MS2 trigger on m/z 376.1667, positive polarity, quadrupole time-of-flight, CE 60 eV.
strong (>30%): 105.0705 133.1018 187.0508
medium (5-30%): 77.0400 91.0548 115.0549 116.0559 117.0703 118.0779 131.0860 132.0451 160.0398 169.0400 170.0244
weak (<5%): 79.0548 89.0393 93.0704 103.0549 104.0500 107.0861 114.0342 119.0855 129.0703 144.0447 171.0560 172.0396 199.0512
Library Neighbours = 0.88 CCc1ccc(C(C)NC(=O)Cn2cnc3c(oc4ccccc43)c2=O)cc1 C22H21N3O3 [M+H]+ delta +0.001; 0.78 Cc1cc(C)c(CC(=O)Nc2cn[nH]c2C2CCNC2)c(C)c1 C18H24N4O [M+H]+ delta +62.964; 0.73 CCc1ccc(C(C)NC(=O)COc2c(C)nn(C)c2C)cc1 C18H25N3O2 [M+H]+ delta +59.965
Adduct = [M+H]+
Neutral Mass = 375.1583
Candidate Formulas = C20H26NO4P (-1.4 ppm), C12H28ClFN5O3P (-2.2 ppm), C22H21N3O3 (+3.0 ppm), C13H28F2N3O3PS (+9.9 ppm); 83 CHNOPSFCl formulas within 10 ppm
Formula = C22H21N3O3
Fragments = 187.0508 C10H7N2O2+; 169.0400 C10H5N2O+; 133.1018 C10H13+; 131.0860 C10H11+; 117.0703 C9H9+; 115.0549 C9H7+; 105.0705 C8H9+; 91.0548 C7H7+
Smiles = Cc1ccc(C)c(C(C)NC(=O)Cn2cnc3c(oc4ccccc43)c2=O)c1
